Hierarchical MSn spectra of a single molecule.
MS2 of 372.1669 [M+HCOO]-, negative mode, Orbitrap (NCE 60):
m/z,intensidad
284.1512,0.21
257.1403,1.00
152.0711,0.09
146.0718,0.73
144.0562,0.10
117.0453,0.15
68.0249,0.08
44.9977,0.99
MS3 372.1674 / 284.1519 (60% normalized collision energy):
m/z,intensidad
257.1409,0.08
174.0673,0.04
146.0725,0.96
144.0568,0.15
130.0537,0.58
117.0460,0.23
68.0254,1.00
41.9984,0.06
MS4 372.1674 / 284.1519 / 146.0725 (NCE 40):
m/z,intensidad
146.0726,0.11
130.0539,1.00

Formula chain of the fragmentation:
C18H22N5O4-, minus C3H4O3 gives C15H18N5O-, minus C7H10N2O gives C8H8N3-
1. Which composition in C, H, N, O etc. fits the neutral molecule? C17H21N5O2
2. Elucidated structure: CC(=O)N1CCCCC1C(=O)NCc1cccc(-n2cncn2)c1
